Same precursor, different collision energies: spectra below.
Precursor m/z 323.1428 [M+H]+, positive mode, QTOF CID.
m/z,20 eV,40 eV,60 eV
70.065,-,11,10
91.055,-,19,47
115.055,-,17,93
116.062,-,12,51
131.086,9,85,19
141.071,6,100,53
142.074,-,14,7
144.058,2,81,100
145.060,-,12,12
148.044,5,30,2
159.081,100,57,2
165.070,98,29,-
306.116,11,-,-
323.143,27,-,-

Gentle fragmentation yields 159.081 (C11H11O+) as the main ion, while stronger fragmentation makes 144.058 (C10H8O+) the main ion.
Fragment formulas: 306.116 C16H20NO3S+; 159.081 C11H11O+; 148.044 C5H10NO2S+; 144.058 C10H8O+; 141.071 C11H9+; 131.086 C10H11+; 116.062 C9H8+; 115.055 C9H7+
Molecular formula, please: C16H22N2O3S
Q: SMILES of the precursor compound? Cc1ccccc1C1CC1C(=O)N1CCCC1CS(N)(=O)=O
